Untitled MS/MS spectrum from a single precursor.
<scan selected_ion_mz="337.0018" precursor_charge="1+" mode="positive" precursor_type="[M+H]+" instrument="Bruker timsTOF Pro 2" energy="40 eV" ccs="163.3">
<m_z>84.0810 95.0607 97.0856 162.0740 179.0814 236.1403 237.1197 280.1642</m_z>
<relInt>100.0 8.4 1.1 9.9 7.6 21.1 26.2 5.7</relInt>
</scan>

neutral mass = 335.9943
precursor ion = C11H15BrFN2O2S+
fragments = 84.0810 C5H10N+
diagnostic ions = 84.0810 = tetrahydropyridinium (piperidine type)
formula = C11H14BrFN2O2S
rdbe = 5
groups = secondary amine, sulfonamide, benzene ring, piperidine, aryl fluoride, aryl bromide
smiles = O=S(=O)(NC1CCNCC1)c1ccc(F)cc1Br
